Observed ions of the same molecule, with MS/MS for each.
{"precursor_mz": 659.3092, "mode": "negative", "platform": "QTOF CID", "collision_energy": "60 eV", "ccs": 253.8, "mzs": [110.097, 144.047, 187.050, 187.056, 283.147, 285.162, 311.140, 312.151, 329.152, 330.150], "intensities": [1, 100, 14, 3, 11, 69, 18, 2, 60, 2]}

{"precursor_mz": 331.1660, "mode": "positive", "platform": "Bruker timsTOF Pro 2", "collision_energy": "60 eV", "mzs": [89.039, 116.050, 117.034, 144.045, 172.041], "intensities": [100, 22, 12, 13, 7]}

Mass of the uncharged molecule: 330.1582 from 659.3092 as [2M-H]-; 330.1587 from 331.1660 as [M+H]+.
What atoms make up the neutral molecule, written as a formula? C18H22N2O4
Key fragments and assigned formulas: from the [M+H]+ precursor, 172.041 C10H6NO2+; 144.045 C9H6NO+; 117.034 C8H5O+; 116.050 C8H6N+; 89.039 C7H5+
Annotated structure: CC(C)CC(CNC(=O)c1cccc(-c2cnco2)c1)CC(=O)O
